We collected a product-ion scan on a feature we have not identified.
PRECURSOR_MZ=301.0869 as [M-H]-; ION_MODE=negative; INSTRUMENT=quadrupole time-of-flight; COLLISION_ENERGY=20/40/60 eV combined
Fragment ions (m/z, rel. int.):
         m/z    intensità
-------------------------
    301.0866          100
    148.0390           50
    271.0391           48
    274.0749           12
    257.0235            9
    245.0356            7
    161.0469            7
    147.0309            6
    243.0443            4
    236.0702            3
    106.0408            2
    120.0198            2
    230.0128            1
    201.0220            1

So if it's [M-H]-, the molecule itself is 301.0869 + 1.0073 = 302.0942 Da.
57 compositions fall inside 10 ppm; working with C15H15ClN4O (+2.4 ppm; RDBE 10).
MS2 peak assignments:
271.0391 C13H8ClN4O-, loss of C2H6
257.0235 C12H6ClN4O-, loss of C3H8
161.0469 C7H5N4O-, loss of C8H9Cl
148.0390 C6H4N4O-, loss of C9H10Cl
147.0309 C6H3N4O-, loss of C9H11Cl
Verdict: C(CC)(Nc1ncnc2onc(C)c12)c1ccc(Cl)cc1 (formula C15H15ClN4O).
